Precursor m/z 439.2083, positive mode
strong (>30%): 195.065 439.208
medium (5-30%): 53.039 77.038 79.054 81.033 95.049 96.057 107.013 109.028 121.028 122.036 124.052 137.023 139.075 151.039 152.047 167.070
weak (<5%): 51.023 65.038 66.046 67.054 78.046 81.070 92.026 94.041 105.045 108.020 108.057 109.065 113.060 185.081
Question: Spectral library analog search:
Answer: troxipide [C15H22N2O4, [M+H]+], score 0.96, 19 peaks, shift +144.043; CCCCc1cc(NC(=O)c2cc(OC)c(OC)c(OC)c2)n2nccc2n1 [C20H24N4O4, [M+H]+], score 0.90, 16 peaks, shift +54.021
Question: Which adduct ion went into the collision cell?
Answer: [M+H]+
Question: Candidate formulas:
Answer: C16H33F3N2O6S (-0.3 ppm), C22H26N6O4 (-1.2 ppm), C24H33Cl2FN2 (+1.2 ppm), C15H31F4N4O4P (-2.0 ppm), C17H29F3N6O2S (-3.3 ppm); 80 CHNOPSFCl formulas within 5 ppm
Question: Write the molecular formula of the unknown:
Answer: C22H26N6O4
Question: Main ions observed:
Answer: 195.065 C10H11O4+, 167.070 C9H11O3+, 152.047 C8H8O3+, 81.033 C5H5O+, 53.039 C4H5+
Question: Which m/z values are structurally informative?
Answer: 77.038 = phenyl
Question: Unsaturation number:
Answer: 13
Question: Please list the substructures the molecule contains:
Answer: amide, methoxy, benzene ring, pyrrolidine, imidazole, pyrimidine
Question: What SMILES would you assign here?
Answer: COc1cc(C(=O)N2CC3CN(c4ncnc5c4ncn5C)CC3C2)cc(OC)c1OC
Question: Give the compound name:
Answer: 9-methyl-6-[5-(3,4,5-trimethoxybenzoyl)-octahydropyrrolo[3,4-c]pyrrol-2-yl]-9H-purine
Question: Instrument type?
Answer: Orbitrap ID-X, MSn scans merged into one pseudo-MS2
Question: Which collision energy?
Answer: stepped or merged NCE 20/30/40/60
